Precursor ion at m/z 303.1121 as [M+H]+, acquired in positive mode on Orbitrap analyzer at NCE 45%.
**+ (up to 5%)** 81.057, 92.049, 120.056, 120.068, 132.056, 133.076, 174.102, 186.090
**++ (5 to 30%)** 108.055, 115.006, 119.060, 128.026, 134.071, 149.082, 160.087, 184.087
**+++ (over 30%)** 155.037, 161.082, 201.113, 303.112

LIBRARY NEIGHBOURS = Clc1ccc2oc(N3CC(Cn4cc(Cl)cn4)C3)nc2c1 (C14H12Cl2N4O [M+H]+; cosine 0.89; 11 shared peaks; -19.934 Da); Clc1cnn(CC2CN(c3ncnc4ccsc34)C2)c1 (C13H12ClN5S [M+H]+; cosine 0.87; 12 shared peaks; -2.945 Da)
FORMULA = C14H15ClN6
GROUPS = pyrazole, pyrimidine, aryl chloride
NAME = 4-chloro-1-[(1-{5-methylpyrazolo[1,5-a]pyrimidin-7-yl}azetidin-3-yl)methyl]-1H-pyrazole
SMILES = Cc1cc(N2CC(Cn3cc(Cl)cn3)C2)n2nccc2n1
